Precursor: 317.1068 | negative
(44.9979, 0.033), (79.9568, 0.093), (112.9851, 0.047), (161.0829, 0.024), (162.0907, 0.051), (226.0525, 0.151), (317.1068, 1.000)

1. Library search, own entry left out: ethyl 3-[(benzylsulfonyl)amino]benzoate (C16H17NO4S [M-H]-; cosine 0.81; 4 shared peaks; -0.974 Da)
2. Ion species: [M-H]-
3. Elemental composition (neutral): C15H18N4O2S
4. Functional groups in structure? sulfonamide; benzene ring; pyrrolidine; pyrimidine
5. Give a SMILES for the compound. O=S(=O)(Cc1ccccc1)Nc1cnc(N2CCCC2)nc1
6. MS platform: Orbitrap ID-X, MSn scans merged into one pseudo-MS2
7. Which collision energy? merged NCE 20/40/45/60
